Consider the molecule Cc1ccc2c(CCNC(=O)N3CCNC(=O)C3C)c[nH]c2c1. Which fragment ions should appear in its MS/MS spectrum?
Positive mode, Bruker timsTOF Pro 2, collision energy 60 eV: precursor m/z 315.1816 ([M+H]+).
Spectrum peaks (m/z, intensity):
(91.0552,5);(113.0720,8);(115.0552,8);(116.0623,7);(117.0595,7);(129.0716,2);(130.0667,4);(131.0803,9);(142.0662,7);(143.0737,100);(156.0815,4);(157.0891,9);(158.0974,32)
Collision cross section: 172.6
